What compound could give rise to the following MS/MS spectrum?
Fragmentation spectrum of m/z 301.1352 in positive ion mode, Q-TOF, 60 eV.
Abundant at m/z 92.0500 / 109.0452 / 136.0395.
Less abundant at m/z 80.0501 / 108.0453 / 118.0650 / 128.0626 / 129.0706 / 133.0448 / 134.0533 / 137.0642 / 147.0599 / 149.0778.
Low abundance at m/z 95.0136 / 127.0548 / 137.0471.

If [M+H]+ is correct, the neutral compound is 301.1352 - 1.0073 = 300.1279 Da.
Accurate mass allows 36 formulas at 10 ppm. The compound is C17H17FN2O2 (+1.7 ppm, 10 rings plus double bonds).
Explaining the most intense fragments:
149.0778 C10H10F+, loss of C7H8N2O2
137.0642 C8H8FN+, loss of C9H10NO2
136.0395 C7H6NO2+, loss of C10H12FN
134.0533 C9H7F+, loss of C8H11N2O2
133.0448 C9H6F+, loss of C8H12N2O2
128.0626 C10H8+, loss of C7H10FN2O2
118.0650 C8H8N+, loss of C9H10FNO2
109.0452 C7H6F+, loss of C10H12N2O2; fluorobenzyl
92.0500 C6H6N+, loss of C11H12FNO2
Substructures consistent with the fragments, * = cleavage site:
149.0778 *CCc1ccc(F)cc1C(*)C
136.0395 *C(=O)c1c[nH]c(C)cc1=O
134.0533 *Cc1ccc(F)cc1C(*)C
133.0448 *Cc1ccc(F)cc1C(*)C
Our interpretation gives 5-(7-fluoro-1-methyl-1,2,3,4-tetrahydroisoquinoline-2-carbonyl)-2-methyl-1,4-dihydropyridin-4-one (C17H17FN2O2): Cc1cc(=O)c(C(=O)N2CCc3ccc(F)cc3C2C)c[nH]1
